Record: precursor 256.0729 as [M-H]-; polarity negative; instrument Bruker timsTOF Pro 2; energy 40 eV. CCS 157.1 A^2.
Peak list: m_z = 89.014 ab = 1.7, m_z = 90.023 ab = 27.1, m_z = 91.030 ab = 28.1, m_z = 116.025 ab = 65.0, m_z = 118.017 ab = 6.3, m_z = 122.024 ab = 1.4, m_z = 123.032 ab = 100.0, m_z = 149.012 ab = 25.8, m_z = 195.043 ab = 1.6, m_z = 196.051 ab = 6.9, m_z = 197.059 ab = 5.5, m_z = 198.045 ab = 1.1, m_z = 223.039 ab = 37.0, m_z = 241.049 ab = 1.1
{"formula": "C13H11N3O3", "fragments": "223.039 C12H5N3O2-; 123.032 C6H5NO2-; 116.025 C6H2N3-; 91.030 C5H3N2-; 90.023 C5H2N2-", "groups": "amide, phenol, methoxy, nitrile, benzene ring", "smiles": "COc1ccc(O)c(NC(=O)c2cc(C#N)c[nH]2)c1"}
